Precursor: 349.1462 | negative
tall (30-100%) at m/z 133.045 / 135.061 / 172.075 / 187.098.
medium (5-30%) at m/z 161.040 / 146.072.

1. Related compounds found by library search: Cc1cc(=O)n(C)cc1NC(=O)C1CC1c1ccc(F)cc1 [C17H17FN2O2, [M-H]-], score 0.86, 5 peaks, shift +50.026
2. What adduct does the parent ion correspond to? [M-H]-
3. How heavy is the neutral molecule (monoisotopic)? 350.1543
4. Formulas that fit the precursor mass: C16H24F2O6 (-1.8 ppm), C16H28Cl2N2O2 (+2.0 ppm), C20H19FN4O (-2.3 ppm); 32 CHNOPSFCl formulas within 5 ppm
5. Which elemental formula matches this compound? C20H19FN4O
6. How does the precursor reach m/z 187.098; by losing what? C10H7FO
7. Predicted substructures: amide; benzene ring; pyridine; pyrazole; aryl fluoride
8. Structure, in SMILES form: Cc1cc(C)n(-c2ccc(NC(=O)C3CC3c3ccc(F)cc3)cn2)n1
9. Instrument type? Orbitrap ID-X
10. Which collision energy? NCE 60%
